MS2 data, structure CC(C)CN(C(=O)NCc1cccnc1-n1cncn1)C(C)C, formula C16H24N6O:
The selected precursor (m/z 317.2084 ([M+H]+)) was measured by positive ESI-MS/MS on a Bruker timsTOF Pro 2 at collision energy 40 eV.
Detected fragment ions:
strong (>30%): 159.067 [C8H7N4+]
medium (5-30%): 100.076 [C5H10NO+] 105.046 [C6H5N2+] 116.144 [C7H18N+] 132.057
weak (<5%): 74.097 [C4H12N+] 104.051 142.125 [C8H16NO+]
Collision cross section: 176.7
